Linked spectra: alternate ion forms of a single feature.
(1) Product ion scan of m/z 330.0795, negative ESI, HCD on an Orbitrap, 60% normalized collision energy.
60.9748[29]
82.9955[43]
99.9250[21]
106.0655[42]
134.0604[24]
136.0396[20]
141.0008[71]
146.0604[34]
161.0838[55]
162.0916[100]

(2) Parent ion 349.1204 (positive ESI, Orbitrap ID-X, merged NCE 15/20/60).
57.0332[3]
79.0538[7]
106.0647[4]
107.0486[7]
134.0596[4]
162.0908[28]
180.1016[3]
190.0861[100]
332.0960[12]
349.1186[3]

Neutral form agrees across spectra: 331.0868 from 330.0795 as [M-H]-; 331.0866 from 349.1204 as [M+NH4]+.
Formula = C17H17NO4S
Fragments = from the [M-H]- precursor, 162.0916 C10H12NO-, 161.0838 C10H11NO-, 141.0008 C6H5O2S-, 106.0655 C7H8N-, 82.9955 C4H3S-
Smiles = CCC(=O)Nc1cc(C(=O)OCC(=O)c2cccs2)ccc1C
